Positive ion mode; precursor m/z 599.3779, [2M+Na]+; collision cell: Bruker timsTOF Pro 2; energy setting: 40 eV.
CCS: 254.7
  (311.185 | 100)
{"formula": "C16H24N4O", "precursor_ion": "C32H48N8NaO2+"}
